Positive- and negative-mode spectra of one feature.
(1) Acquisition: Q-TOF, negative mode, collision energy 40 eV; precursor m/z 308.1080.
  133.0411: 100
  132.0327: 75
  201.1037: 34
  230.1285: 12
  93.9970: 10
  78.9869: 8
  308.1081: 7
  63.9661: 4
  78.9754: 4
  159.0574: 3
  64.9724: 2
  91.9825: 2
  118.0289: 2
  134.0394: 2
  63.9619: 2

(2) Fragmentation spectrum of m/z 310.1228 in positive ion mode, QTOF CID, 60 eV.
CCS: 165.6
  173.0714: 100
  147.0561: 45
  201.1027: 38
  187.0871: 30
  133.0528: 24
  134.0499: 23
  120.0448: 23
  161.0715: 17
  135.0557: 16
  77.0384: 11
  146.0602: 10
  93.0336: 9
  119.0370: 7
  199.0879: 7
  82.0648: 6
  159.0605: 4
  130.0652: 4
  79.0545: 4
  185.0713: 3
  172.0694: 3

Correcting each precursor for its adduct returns 309.1153 from 308.1080 as [M-H]-; 309.1155 from 310.1228 as [M+H]+.
1. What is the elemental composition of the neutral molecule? C14H19N3O3S
2. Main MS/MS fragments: from the [M-H]- precursor, 230.1285 C13H16N3O-, 201.1037 C12H13N2O-, 133.0411 C7H5N2O-, 132.0327 C7H4N2O-, 93.9970 CH4NO2S-
3. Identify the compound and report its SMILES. CS(=O)(=O)NCC1CCCN(c2nc3ccccc3o2)C1
